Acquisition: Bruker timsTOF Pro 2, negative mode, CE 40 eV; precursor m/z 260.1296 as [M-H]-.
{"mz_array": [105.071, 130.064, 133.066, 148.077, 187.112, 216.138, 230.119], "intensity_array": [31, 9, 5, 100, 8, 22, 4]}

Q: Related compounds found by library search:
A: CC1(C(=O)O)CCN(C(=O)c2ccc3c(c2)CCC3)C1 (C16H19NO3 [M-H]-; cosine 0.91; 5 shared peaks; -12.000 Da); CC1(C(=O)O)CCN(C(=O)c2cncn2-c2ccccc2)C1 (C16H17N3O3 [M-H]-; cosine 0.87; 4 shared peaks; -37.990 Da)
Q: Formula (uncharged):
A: C15H19NO3
Q: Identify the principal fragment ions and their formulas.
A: 230.119 C14H16NO2-; 216.138 C14H18NO-; 187.112 C13H15O-; 148.077 C9H10NO-; 133.066 C9H9O-; 105.071 C8H9-
Q: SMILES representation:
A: Cc1ccc(C(=O)N2CCC(C)(C(=O)O)C2)cc1C
